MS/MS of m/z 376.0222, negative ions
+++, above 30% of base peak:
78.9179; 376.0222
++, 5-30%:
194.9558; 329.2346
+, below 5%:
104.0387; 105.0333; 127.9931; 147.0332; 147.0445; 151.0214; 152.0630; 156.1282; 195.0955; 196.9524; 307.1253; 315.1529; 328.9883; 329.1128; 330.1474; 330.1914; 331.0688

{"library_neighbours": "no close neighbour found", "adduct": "[M-H]-", "neutral_mass": "377.0288", "formula": "C15H13BrFN5O", "smiles": "FCCn1cc(Nc2cc(Oc3ccccc3Br)ncn2)cn1", "instrument": "Bruker timsTOF Pro 2", "collision_energy": "stepped 20/40/60 eV", "ccs": "195.8"}
